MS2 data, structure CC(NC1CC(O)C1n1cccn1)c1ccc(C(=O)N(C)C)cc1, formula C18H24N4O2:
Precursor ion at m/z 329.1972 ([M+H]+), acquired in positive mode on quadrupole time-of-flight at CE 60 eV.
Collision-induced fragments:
72.0457 (26, C3H6NO+), 77.0398 (24, C6H5+), 78.0474 (18, C6H6+), 79.0550 (9, C6H7+), 91.0555 (17, C7H7+), 103.0552 (100, C8H7+), 104.0628 (97, C8H8+), 115.0552 (8, C9H7+), 117.0709 (8, C9H9+), 118.0658 (6, C8H8N+), 119.0866 (6), 131.0505 (72, C9H7O+), 132.0623 (45), 133.0893 (15, C9H11N+), 146.0967 (8, C10H12N+), 148.1128 (42, C10H14N+)
Ion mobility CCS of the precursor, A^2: 184.3
